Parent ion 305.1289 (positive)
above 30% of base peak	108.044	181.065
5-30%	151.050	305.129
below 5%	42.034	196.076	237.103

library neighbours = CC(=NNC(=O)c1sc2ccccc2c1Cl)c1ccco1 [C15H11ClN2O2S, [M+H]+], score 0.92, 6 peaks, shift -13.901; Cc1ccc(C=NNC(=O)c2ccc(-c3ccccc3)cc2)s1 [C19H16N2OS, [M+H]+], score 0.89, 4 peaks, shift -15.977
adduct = [M+H]+
formula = C19H16N2O2
smiles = CC(=NNC(=O)c1ccc(-c2ccccc2)cc1)c1ccco1
instrument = Orbitrap ID-X
collision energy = 30% (normalized)
